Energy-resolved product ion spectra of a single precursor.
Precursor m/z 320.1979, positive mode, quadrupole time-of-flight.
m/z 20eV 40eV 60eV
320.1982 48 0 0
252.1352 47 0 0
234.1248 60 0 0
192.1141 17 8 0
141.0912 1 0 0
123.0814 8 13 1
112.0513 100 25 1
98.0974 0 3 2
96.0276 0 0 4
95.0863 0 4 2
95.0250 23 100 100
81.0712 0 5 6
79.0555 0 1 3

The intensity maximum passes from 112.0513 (C4H6N3O+) at low energy to 95.0250 (C4H3N2O+) at high energy.
1. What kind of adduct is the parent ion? [M+H]+
2. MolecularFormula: C17H25N3O3
3. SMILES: O=C(O)CC1(NC(=O)c2ccnn2C2CCCC2)CCCCC1
4. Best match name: 2-[1-(1-cyclopentyl-1H-pyrazole-5-amido)cyclohexyl]acetic acid
